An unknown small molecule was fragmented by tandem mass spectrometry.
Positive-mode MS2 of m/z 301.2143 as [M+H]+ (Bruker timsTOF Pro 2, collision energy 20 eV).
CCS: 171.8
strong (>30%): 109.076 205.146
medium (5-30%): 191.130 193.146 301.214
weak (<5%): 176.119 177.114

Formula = C16H24N6
Smiles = N1(Cc2cnn(C)c2C)CCCC1c1ccc(N(C)C)nn1
